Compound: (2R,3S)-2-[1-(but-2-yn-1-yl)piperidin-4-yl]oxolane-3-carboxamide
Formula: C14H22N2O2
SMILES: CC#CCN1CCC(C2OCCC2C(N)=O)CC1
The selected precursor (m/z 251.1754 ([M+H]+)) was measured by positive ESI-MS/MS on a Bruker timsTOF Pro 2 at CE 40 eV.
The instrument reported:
152.108:100[C9H14NO+] 82.066:80[C5H8N+] 154.124:56[C9H16NO+] 180.103:55[C10H14NO2+] 134.097:54[C9H12N+] 94.066:36[C6H8N+] 91.055:36[C7H7+] 108.081:36[C7H10N+] 84.081:32[C5H10N+] 79.054:32[C6H7+] 81.070:29[C6H9+] 206.155:29[C13H20NO+]
Ion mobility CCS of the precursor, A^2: 158.4
